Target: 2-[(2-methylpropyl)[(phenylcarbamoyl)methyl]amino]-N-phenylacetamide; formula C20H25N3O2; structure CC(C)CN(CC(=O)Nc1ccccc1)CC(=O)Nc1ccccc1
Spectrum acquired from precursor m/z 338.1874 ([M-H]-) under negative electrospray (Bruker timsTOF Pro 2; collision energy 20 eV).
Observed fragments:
92.051	47	C6H6N-
126.093	9	C7H12NO-
134.061	4	C8H8NO-
161.071	3	C9H9N2O-
188.059	3	C10H8N2O2-
203.119	32	C12H15N2O-
217.135	22	C13H17N2O-
245.130	77	C14H17N2O2-
338.188	100	C20H24N3O2-
CCS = 186.5
